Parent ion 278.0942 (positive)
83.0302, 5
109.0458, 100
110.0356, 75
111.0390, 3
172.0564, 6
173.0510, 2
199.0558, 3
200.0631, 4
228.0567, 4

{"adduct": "[M+H]+", "neutral_mass": "277.0863", "formula": "C13H12FN3O3", "fragments": "228.0567 C12H7FN3O+, 200.0631 C11H7FN3+, 109.0458 C7H6F+", "smiles": "COC(=O)c1n[nH]cc1NC(=O)Cc1cccc(F)c1", "instrument": "Bruker timsTOF Pro 2", "collision_energy": "40 eV"}
